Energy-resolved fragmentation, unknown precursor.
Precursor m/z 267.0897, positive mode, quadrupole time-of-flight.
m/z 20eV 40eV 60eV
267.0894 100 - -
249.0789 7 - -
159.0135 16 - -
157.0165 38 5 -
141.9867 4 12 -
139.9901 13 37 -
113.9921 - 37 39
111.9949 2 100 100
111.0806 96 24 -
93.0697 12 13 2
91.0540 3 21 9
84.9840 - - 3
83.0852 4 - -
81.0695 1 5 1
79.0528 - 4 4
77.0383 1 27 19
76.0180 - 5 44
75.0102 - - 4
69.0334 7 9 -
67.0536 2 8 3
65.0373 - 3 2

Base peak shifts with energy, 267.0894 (C13H16ClN2O2+) first, then 111.9949 (C5H3ClN+) at the top of the ramp.
Question: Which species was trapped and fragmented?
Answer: [M+H]+
Question: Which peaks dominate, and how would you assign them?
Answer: 157.0165 C6H6ClN2O+, 139.9901 C6H3ClNO+, 111.9949 C5H3ClN+, 111.0806 C7H11O+, 93.0697 C7H9+, 91.0540 C7H7+, 77.0383 C6H5+, 76.0180 C5H2N+
Question: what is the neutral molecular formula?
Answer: C13H15ClN2O2
Question: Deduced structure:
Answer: O=C(NC1CC2OCCCC12)c1ccc(Cl)cn1
